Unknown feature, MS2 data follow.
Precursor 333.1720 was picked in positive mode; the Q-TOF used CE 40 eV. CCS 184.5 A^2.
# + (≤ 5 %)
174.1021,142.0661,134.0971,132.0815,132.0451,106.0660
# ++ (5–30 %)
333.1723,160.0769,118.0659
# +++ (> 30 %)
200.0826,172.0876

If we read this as [M+H]+, the neutral should be 333.1720 - 1.0073 = 332.1647 Da.
With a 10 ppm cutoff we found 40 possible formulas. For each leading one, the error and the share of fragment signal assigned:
C17H21FN4O2 -0.4 ppm, 99%
C20H20N4O +3.0 ppm, 99%
C10H18F2N10O +4.3 ppm, 99%
C17H24N4OS -7.1 ppm, 99%
Rather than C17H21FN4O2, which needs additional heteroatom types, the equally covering C20H20N4O is selected (+3.0 ppm, RDBE 13).
Product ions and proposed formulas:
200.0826 C11H10N3O+, loss of C9H11N
172.0876 C10H10N3+, loss of C10H11NO
160.0769 C10H10NO+, loss of C10H11N3
132.0815 C9H10N+, loss of C11H11N3O
132.0451 C8H6NO+, loss of C12H15N3
118.0659 C8H8N+, loss of C12H13N3O
Candidate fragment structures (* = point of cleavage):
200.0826 *C(=O)Cc1nnc(-c2ccccc2)n1C
172.0876 *Cc1nnc(-c2ccccc2)n1C
160.0769 *C(=O)N1CCCc2ccccc21
132.0815 *N1CCCc2ccccc21
The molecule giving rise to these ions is Cn1c(CC(=O)N2CCCc3ccccc32)nnc1-c1ccccc1 (C20H20N4O).
